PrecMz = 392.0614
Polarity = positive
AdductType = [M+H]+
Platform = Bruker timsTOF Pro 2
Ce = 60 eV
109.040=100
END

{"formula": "C17H18BrN3O3", "fragments": "109.040 C5H5N2O+", "groups": "ester; amide; methoxy; benzene ring; pyrrolidine; pyrazole; aryl bromide", "smiles": "COC(=O)C1CN(C(=O)c2ccn(C)n2)CC1c1ccc(Br)cc1"}
